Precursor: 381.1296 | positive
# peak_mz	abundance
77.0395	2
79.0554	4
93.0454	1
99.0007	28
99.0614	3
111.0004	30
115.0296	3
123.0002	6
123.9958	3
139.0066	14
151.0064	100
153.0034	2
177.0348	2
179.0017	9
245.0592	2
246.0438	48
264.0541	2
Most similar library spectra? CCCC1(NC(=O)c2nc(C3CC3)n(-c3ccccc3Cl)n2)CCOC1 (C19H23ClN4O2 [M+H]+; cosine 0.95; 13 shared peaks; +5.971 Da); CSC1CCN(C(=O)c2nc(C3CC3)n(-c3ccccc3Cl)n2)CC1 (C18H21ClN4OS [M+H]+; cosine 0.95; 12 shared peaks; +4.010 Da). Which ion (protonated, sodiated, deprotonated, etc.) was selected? [M+H]+. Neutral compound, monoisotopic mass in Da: 380.1215. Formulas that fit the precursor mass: C17H26ClFO4S (-0.3 ppm), C11H18F6N6S (+1.4 ppm), C18H19ClF2N4O (+2.0 ppm), C13H19F3N6O2S (-5.0 ppm); 145 CHNOPSFCl formulas within 10 ppm. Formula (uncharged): C18H19ClF2N4O. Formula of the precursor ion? C18H20ClF2N4O+. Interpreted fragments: 246.0438 C12H9ClN3O+, 99.0614 C6H8F+. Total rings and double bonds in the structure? 10. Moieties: amide; benzene ring; aryl chloride. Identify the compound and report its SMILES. O=C(NC1CCC(F)(F)CC1)c1nc(C2CC2)n(-c2ccccc2Cl)n1. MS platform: Bruker timsTOF Pro 2. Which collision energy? 60 eV. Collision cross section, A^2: 195.3.
